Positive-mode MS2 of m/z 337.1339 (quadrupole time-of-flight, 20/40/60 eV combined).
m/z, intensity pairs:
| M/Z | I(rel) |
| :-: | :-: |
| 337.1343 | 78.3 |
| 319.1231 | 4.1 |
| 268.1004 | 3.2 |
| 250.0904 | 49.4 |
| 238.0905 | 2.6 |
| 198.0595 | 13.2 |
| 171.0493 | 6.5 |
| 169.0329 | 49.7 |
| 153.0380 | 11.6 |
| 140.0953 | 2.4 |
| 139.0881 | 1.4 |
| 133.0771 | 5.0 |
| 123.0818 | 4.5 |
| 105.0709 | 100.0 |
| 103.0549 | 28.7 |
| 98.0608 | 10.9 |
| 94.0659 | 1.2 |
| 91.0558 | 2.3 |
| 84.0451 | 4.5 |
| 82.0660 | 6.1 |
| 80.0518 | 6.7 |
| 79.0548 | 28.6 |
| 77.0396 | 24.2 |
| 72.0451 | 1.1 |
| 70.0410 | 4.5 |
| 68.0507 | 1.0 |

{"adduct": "[M+H]+", "formula": "C15H20N4O3S", "smiles": "CCc1cccc(S(=O)(=O)N2CCC(O)(Cn3ccnn3)C2)c1"}
